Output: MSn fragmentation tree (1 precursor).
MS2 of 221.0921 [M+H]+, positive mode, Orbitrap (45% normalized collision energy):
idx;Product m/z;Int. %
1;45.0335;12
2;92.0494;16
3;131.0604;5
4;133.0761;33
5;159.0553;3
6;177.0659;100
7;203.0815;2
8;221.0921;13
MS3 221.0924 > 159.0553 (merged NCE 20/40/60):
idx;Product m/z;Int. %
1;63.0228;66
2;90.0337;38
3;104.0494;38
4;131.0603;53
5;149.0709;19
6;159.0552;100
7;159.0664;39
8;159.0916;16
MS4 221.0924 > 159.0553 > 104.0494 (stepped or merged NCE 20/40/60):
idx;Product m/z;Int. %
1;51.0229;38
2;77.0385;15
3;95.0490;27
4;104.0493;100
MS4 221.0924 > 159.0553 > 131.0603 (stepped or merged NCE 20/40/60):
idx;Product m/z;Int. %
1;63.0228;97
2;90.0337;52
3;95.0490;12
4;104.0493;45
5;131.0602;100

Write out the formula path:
C11H13N2O3+ -(C2H6O2)-> C9H7N2O+ -(C2HNO)-> C7H6N+
C11H13N2O3+ -(C2H6O2)-> C9H7N2O+ -(CO)-> C8H7N2+
Question: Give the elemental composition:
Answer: C11H12N2O3
Question: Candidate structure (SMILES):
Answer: c1(C(=O)O)ccc2c(c1)nc(C)n2CCO
